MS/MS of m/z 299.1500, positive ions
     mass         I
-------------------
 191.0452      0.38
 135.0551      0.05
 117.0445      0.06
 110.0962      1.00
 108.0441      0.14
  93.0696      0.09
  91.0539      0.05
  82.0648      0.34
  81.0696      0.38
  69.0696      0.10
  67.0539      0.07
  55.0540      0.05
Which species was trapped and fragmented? [M+H]+. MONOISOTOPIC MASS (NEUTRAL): 298.1430. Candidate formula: C16H18N4O2. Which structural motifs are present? amide, secondary amine, pyridine, pyrrolidine. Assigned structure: O=C(NC12CCCC1NCC2)c1coc(-c2ccccn2)n1. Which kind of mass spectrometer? Orbitrap ID-X. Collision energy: 60% (normalized).
